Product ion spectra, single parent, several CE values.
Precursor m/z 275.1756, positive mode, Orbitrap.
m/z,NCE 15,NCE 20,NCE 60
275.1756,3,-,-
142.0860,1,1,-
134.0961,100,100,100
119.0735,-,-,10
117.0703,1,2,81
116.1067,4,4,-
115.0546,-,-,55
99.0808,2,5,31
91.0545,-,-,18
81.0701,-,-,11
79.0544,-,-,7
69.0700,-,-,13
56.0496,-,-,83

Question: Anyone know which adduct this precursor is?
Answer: [M+H]+
Question: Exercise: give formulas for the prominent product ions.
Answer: 134.0961 C9H12N+; 119.0735 C8H9N+; 117.0703 C9H9+; 115.0546 C9H7+; 99.0808 C6H11O+; 91.0545 C7H7+; 81.0701 C6H9+; 69.0700 C5H9+
Question: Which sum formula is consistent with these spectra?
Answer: C16H22N2O2
Question: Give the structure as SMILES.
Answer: O=C(NCC1CCOCC1)NC1(c2ccccc2)CC1
